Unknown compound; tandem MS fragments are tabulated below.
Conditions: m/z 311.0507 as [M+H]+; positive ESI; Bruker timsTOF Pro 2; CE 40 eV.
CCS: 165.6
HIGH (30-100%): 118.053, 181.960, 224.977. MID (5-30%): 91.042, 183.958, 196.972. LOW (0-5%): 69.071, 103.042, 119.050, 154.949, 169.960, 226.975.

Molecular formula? C12H15BrN4O. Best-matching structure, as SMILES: CC(C)(O)CCn1nnc(-c2ccc(Br)cc2)n1.
